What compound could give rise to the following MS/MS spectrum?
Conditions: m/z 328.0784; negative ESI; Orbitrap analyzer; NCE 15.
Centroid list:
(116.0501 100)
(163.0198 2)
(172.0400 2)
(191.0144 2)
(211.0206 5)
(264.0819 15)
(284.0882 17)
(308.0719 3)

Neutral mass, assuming [M-H]-: 328.0784 + 1.0073 = 329.0857 Da.
Taking C18H13F2NO3 from the 35 candidates at 5 ppm (-2.0 ppm error, RDBE 12).
Key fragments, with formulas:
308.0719 C18H11FNO3-, loss of hydrogen fluoride (FH)
284.0882 C17H12F2NO-, loss of carbon dioxide (CO2)
264.0819 C17H11FNO-, loss of CHFO2
116.0501 C8H6N-, loss of C10H6F2O3
Conclusion: Mitochonic acid 5, C18H13F2NO3, O=C(CC(C(=O)O)c1c[nH]c2ccccc12)c1ccc(F)cc1F.
